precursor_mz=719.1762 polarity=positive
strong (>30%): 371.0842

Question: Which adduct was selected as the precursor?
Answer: [2M+Na]+
Question: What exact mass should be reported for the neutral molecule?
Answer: 348.0944
Question: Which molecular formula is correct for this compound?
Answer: C17H17FN2O3S
Question: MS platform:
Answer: Bruker timsTOF Pro 2
Question: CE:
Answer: 40 eV
Question: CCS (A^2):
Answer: 259.5
